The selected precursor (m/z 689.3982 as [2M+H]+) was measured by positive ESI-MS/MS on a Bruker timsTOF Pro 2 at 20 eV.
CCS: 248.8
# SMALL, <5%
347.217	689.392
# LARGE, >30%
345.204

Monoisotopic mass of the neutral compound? 344.1961
Elemental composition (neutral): C17H24N6O2
Peak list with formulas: 345.204 C17H25N6O2+
